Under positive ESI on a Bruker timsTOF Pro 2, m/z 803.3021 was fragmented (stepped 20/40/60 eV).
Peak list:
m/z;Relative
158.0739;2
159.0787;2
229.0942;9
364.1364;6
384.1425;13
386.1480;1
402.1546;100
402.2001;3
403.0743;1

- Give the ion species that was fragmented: [2M+H]+
- From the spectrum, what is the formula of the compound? C20H18F3N5O
- What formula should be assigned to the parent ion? C40H37F6N10O2+
- Top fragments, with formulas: 384.1425 C20H17F3N5+, 364.1364 C20H16F2N5+
- double_bond_equivalents: 13
- Functional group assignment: amide, aniline nitrogen, benzene ring, pyrrolidine, trifluoromethyl
- Assigned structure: O=C(Nc1cc(C(F)(F)F)ccc1N1CCCC1)c1ncn(-c2ccccc2)n1
